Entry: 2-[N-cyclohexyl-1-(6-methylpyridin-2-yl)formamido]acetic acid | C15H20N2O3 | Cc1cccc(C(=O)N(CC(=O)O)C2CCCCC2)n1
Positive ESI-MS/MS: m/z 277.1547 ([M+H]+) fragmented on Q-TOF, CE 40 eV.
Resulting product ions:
65.0389:3 83.0855:3[C6H11+] 92.0496:100[C6H6N+] 120.0445:25[C7H6NO+] 138.0550:4[C7H8NO2+] 149.0712:15[C8H9N2O+]
CCS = 164.1
